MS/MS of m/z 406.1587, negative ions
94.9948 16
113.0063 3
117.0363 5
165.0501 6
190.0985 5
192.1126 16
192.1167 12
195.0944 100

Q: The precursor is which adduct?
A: [M-H]-
Q: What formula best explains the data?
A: C23H25N3O2S
Q: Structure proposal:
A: O=C(NC1CCCN(C(=O)Cc2ccccc2)C1)c1cccn1Cc1cccs1
Q: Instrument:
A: Bruker timsTOF Pro 2
Q: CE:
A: 60 eV
Q: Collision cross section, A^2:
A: 199.6
